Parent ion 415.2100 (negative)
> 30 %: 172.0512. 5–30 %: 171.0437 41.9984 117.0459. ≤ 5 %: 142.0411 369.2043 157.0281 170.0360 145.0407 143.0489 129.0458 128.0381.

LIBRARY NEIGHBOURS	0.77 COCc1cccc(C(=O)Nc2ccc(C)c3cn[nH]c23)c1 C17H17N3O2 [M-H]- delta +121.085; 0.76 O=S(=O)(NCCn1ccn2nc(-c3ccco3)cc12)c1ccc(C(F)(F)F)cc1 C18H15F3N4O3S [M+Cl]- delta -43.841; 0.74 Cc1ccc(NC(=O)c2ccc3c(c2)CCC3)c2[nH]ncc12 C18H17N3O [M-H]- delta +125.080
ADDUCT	[M+HCOO]-
CANDIDATE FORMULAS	C19H26N6O2 (+0.2 ppm), C21H29F3O2 (-0.5 ppm), C18H30N2O6 (+3.8 ppm); 25 CHNOPSFCl formulas within 5 ppm
FORMULA	C19H26N6O2
SMILES	CCN1CCN(C2CCN(C(=O)Nc3ccc(C)c4cn[nH]c34)CC2)C1=O
INSTRUMENT	Orbitrap ID-X, MSn scans merged into one pseudo-MS2
COLLISION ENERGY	NCE 15/20/40/60 merged
